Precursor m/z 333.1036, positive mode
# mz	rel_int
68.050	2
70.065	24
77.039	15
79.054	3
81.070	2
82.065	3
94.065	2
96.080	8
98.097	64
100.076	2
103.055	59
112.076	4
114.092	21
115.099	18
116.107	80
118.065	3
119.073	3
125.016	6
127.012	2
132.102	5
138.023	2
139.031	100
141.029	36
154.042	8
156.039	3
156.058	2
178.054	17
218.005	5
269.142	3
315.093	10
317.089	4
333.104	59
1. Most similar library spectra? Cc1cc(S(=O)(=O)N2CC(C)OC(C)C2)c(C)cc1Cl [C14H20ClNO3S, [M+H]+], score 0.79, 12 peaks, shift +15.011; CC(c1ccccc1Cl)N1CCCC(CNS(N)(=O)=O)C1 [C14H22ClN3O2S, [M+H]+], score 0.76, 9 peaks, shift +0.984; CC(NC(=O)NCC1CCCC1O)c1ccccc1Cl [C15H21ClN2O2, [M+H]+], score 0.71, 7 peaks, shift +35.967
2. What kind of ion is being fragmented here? [M+H]+
3. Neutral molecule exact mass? 332.0961
4. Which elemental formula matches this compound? C14H21ClN2O3S
5. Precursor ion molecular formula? C14H22ClN2O3S+
6. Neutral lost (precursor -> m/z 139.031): C6H14N2O3S
7. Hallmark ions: 77.039 = phenyl
8. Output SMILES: CC1CN(S(=O)(=O)NCCc2cccc(Cl)c2)CC(C)O1
9. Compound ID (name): N-[2-(3-chlorophenyl)ethyl]-2,6-dimethylmorpholine-4-sulfonamide
10. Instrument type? Bruker timsTOF Pro 2
11. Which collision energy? stepped 20/40/60 eV
12. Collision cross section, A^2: 164.5
